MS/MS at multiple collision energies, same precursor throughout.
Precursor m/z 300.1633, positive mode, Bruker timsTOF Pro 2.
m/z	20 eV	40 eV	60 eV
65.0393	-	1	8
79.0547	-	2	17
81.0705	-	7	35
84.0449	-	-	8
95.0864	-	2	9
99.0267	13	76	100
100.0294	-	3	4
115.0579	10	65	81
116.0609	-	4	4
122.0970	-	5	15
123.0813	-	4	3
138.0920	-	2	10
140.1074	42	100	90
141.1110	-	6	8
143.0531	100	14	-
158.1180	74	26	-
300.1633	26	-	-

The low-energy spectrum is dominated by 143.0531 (C7H11OS+), the high-energy spectrum by 99.0267 (C5H7S+).
Q: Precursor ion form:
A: [M+H]+
Q: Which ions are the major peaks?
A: 158.1180 C8H16NO2+, 143.0531 C7H11OS+, 140.1074 C8H14NO+, 138.0920 C8H12NO+, 122.0970 C8H12N+, 115.0579 C6H11S+, 99.0267 C5H7S+, 81.0705 C6H9+
Q: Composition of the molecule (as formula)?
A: C15H25NO3S
Q: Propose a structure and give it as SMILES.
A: O=C(O)CCC1CCCCN1C(=O)CC1CCSCC1
